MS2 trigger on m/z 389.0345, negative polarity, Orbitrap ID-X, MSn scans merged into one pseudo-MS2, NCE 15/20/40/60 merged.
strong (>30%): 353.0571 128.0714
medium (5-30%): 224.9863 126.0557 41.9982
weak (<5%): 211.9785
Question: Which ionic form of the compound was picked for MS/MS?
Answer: [M+Cl]-
Question: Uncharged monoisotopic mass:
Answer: 354.0650
Question: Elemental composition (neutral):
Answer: C15H16Cl2N4O2
Question: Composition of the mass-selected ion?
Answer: C15H16Cl3N4O2-
Question: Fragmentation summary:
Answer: 353.0571 C15H15Cl2N4O2-, 128.0714 C6H10NO2-, 41.9982 CNO-
Question: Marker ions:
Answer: 41.9982 = cyanate
Question: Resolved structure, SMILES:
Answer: NC(=O)C1(CNc2cnc3cc(Cl)c(Cl)cc3n2)CCOCC1
